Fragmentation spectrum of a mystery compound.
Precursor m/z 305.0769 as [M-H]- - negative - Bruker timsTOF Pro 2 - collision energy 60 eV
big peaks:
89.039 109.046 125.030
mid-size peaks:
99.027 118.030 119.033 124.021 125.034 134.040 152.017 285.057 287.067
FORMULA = C15H15FN2O2S
SMILES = Fc1ccc(C)c(C(=O)Nc2sc(C)c(C)c2C(N)=O)c1
